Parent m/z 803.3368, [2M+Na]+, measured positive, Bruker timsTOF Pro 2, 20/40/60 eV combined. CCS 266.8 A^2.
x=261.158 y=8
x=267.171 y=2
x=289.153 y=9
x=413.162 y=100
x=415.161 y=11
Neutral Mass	390.1726
Formula	C19H26N4O3S
